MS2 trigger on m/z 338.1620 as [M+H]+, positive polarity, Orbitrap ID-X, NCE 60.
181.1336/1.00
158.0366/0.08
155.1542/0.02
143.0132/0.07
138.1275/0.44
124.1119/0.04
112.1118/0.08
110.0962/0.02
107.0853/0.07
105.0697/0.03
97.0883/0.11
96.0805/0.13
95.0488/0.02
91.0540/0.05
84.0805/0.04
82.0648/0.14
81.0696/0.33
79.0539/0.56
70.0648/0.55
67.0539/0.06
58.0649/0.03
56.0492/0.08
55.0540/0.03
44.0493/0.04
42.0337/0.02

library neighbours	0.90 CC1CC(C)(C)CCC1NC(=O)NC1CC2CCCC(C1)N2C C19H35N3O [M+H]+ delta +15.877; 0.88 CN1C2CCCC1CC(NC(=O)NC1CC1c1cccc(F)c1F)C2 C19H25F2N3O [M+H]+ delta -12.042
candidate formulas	C12H25Cl2N7 (-0.4 ppm), C17H24ClN3O2 (-2.9 ppm), C12H21F2N5O4 (-4.3 ppm); 20 CHNOPSFCl formulas within 5 ppm
formula	C17H24ClN3O2
smiles	COc1ccc(Cl)cc1NC(=O)NC1CC2CCCC(C1)N2C
